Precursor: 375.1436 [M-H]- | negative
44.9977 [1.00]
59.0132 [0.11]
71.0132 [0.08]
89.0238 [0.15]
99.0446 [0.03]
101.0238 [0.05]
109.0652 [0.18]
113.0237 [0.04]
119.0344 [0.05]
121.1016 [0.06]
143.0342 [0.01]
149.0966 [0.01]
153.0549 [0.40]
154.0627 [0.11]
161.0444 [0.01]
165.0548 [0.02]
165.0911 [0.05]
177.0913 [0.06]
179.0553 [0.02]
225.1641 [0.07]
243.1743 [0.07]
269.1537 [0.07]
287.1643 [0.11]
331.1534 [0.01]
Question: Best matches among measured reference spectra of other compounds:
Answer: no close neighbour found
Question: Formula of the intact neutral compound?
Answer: C20H24O7
Question: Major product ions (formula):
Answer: 287.1643 C18H23O3-, 154.0627 C8H10O3-, 153.0549 C8H9O3-, 109.0652 C7H9O-, 44.9977 CHO2-
Question: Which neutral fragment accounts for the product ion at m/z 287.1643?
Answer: C2O4
Question: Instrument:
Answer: Orbitrap ID-X
Question: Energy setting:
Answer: 30% (normalized)
